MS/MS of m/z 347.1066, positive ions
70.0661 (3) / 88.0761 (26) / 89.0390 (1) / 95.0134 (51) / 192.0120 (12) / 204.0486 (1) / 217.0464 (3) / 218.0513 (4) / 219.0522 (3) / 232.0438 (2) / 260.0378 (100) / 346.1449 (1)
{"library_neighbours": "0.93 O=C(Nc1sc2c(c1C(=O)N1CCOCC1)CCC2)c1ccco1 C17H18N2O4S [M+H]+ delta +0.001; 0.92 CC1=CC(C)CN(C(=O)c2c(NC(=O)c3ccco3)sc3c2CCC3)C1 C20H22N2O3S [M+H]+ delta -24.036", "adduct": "[M+H]+", "neutral_mass": "346.0987", "candidate_formulas": "C17H18N2O4S (+1.7 ppm), C20H15ClN4 (+2.3 ppm), C17H18F4OS (-6.1 ppm), C18H19O5P (+6.7 ppm); 93 CHNOPSFCl formulas within 10 ppm", "formula": "C17H18N2O4S", "fragments": "260.0378 C13H10NO3S+; 95.0134 C5H3O2+; 88.0761 C4H10NO+", "rdbe": "10", "smiles": "O=C(Nc1sc2c(c1C(=O)N1CCC(O)C1)CCC2)c1ccco1", "instrument": "Bruker timsTOF Pro 2", "collision_energy": "20/40/60 eV combined", "ccs": "250.9"}
